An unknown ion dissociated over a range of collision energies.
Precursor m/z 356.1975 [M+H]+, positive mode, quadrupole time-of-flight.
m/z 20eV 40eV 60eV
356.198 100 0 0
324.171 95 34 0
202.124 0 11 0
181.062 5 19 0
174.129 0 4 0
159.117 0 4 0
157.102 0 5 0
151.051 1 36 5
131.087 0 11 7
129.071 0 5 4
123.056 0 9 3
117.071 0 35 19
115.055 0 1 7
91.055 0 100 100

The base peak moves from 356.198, C20H26N3O3+, at the lowest energy to 91.055, C7H7+, at the highest.
FRAGMENTS	324.171 C19H22N3O2+; 202.124 C13H16NO+; 181.062 C8H9N2O3+; 151.051 C7H7N2O2+; 131.087 C10H11+; 117.071 C9H9+; 91.055 C7H7+
FORMULA	C20H25N3O3
SMILES	COCCn1nc(C(=O)N2CCC(Cc3ccccc3)CC2)ccc1=O
